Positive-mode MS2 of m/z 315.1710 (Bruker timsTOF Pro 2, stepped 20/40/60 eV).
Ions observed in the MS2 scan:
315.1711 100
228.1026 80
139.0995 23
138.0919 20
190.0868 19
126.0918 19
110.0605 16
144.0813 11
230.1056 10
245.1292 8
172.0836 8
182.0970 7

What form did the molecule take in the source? [M+H]+. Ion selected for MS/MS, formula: C18H23N2O3+. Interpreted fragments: 190.0868 C11H12NO2+; 139.0995 C8H13NO+; 138.0919 C8H12NO+; 126.0918 C7H12NO+; 110.0605 C6H8NO+. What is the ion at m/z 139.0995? C8H13NO+. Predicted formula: C18H22N2O3. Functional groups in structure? carboxylic acid, aniline nitrogen, benzene ring. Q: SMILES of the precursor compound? CCCc1nc(C)c(CN2CCCc3c(C(=O)O)cccc32)o1.
